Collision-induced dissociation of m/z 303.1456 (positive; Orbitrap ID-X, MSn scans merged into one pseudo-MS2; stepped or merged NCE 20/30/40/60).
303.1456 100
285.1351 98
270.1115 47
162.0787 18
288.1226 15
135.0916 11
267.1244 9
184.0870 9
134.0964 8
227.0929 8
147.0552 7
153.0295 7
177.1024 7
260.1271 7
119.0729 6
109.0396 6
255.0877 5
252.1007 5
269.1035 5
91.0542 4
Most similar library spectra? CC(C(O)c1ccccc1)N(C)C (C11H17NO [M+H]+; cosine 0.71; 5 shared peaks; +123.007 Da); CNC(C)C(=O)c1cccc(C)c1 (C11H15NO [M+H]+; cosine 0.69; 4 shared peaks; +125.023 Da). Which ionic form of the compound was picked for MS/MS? [M+H]+. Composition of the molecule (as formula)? C15H18N4O3. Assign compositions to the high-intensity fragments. 288.1226 C14H16N4O3+; 285.1351 C15H17N4O2+; 270.1115 C14H14N4O2+; 162.0787 C9H10N2O+; 135.0916 C8H11N2+. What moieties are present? carboxylic acid, amide, aniline nitrogen, benzene ring, pyrazole. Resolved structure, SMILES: Cc1c(NC(=O)c2c(C(=O)O)cnn2C)cccc1N(C)C.
